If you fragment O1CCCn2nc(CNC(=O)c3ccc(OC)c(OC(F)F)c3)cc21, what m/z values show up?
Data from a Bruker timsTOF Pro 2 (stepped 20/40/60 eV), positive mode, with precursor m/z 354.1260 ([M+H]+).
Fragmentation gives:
strong (>30%): 137.072 201.036 [C9H7F2O3+]
medium (5-30%): 95.030 110.017 151.039 [C8H7O3+] 354.127 [C16H18F2N3O4+]
weak (<5%): 77.039 [C6H5+] 123.044 [C7H7O2+]
Collision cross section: 184.9
